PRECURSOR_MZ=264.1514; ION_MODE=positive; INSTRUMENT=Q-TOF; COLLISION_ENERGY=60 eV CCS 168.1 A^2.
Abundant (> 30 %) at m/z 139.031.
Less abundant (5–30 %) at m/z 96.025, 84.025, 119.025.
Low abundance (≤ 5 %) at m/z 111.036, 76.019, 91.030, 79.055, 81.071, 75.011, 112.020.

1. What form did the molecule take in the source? [M+H]+
2. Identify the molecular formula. C14H18FN3O
3. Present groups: urea; pyridine; pyrrolidine; aryl fluoride
4. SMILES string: O=C(Nc1cncc(F)c1)N1CCC2(CCCC2)C1
5. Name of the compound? N-(5-fluoropyridin-3-yl)-2-azaspiro[4.4]nonane-2-carboxamide
